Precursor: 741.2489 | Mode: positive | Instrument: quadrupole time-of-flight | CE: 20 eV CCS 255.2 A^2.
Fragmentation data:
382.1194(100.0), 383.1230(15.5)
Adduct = [2M+Na]+
Formula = C18H21N3O3S
Fragments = 382.1194 C18H21N3NaO3S+
